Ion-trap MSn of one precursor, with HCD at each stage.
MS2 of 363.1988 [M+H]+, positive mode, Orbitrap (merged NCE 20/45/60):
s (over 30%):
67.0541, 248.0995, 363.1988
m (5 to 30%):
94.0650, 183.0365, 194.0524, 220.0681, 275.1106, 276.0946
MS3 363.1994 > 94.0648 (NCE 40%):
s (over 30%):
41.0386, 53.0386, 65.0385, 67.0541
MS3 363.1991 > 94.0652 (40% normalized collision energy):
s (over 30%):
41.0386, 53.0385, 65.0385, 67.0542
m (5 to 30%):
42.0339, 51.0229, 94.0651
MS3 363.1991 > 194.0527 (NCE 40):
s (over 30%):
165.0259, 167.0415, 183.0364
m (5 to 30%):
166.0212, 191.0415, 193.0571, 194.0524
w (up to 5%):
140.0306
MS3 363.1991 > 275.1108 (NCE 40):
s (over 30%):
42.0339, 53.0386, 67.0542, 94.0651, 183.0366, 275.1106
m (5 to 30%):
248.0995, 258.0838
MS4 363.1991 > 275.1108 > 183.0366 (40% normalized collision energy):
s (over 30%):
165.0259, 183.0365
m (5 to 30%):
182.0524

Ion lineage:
C19H25F2N4O+ -(C13H17F2N3O)-> C6H8N+
C19H25F2N4O+ -(C13H17F2N3O)-> C6H8N+
C19H25F2N4O+ -(C10H19NO)-> C9H6F2N3+
C19H25F2N4O+ -(C5H12O)-> C14H13F2N4+ -(C3H9FN2)-> C11H4FN2+
formula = C19H24F2N4O
smiles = CCCC(C)NC(=O)C1CCCN(c2cnc3cc(F)c(F)cc3n2)C1
